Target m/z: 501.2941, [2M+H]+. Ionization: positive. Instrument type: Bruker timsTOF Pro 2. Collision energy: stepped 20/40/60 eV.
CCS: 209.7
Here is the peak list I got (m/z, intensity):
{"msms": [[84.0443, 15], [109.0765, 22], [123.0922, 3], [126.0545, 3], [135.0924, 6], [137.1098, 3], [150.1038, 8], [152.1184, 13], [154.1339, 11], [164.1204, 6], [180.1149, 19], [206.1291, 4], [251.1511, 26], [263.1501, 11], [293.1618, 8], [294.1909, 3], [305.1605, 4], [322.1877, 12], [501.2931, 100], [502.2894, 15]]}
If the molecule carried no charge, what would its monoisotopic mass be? 250.1430. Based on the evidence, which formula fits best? C12H18N4O2. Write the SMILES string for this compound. Cn1ncc2c1CCCN(C(=O)C1(O)CNC1)C2.
